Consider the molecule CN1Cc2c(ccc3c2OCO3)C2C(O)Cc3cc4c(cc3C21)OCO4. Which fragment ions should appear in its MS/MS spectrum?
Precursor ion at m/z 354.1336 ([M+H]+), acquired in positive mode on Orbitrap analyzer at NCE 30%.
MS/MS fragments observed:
Small	161.0599; 163.0394; 188.0710; 265.0861; 293.0813
Medium	135.0443; 247.0758; 295.0972; 336.1235
Large	275.0709; 305.0815; 323.0921; 354.1340
